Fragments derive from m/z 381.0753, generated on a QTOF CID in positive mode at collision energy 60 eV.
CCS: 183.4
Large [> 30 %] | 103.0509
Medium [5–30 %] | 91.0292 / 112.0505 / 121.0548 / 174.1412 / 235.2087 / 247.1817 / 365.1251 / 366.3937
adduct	[M+H]+
formula	C14H18F2N2O4S2
precursor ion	C14H19F2N2O4S2+
smiles	O=S(=O)(NC1CCCN(S(=O)(=O)C2CC2)C1)c1c(F)cccc1F
